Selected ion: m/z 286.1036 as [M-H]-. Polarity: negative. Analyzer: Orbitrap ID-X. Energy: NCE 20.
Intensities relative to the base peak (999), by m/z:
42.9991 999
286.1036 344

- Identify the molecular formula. C18H14BNO2
- What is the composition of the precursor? C18H13BNO2-
- What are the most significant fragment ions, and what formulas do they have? 42.9991 BO2-
- Which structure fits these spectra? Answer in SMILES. c12ccccc1n(-c1ccc(B(O)O)cc1)c1ccccc21
